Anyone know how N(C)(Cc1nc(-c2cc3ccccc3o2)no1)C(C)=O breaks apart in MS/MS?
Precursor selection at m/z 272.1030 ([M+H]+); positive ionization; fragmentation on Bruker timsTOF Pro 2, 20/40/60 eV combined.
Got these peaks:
strong (>30%): 114.056 86.061
medium (5-30%): 230.089 202.107 159.058
weak (<5%): 244.105 232.101 200.080 158.045 143.036 132.044 131.059 104.048 77.039
Collision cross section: 160.7
